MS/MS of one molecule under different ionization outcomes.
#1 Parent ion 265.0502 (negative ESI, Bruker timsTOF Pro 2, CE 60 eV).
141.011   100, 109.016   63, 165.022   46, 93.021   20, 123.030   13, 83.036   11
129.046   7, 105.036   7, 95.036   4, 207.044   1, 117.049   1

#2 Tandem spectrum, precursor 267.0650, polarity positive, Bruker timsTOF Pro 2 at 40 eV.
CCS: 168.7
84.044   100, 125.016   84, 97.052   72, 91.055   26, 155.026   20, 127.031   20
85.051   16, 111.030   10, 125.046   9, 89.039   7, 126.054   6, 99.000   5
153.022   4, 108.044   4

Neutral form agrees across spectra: 266.0575 from 265.0502 as [M-H]-; 266.0577 from 267.0650 as [M+H]+.
Question: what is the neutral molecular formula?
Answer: C11H11ClN4O2
Question: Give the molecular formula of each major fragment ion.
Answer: from the [M+H]+ precursor, 155.026 C8H8ClO+, 127.031 C7H8Cl+, 125.016 C7H6Cl+, 97.052 C3H5N4+, 91.055 C7H7+
Question: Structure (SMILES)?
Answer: Cc1cc(OCC(=O)Nc2nnc[nH]2)ccc1Cl
